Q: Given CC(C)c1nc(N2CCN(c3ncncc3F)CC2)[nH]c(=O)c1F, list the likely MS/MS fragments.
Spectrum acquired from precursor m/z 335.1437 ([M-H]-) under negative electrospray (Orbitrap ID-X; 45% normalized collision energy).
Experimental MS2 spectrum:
ProductMz|RelativeIntensity|Annotation
222.104|0.059|
196.088|0.079|
112.031|1.000|C4H3FN3-
